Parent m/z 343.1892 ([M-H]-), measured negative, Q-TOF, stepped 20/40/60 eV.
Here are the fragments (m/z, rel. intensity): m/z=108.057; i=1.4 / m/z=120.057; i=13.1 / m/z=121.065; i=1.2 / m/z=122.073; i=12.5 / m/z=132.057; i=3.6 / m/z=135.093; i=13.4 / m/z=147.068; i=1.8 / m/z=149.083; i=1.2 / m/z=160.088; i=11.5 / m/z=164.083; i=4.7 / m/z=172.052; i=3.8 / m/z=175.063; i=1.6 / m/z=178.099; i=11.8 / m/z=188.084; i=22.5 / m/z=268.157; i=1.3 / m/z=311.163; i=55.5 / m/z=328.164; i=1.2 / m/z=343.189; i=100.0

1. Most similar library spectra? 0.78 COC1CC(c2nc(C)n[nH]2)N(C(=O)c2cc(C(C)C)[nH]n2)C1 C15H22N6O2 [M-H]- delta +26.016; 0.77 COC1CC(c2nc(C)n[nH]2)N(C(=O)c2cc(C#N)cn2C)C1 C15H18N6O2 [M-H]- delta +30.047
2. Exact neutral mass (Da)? 344.1961
3. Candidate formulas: C17H24N6O2 (+1.2 ppm), C11H30Cl2N8 (-1.7 ppm), C14H30F2N2O3S (+5.7 ppm), C13H30ClFN4O3 (-7.5 ppm); 37 CHNOPSFCl formulas within 10 ppm
4. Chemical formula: C17H24N6O2
5. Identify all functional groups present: amide; methoxy; pyrrolidine; pyrimidine
6. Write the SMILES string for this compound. COC1CC(c2nc(C)n[nH]2)N(C(=O)c2cnc(C(C)C)nc2C)C1
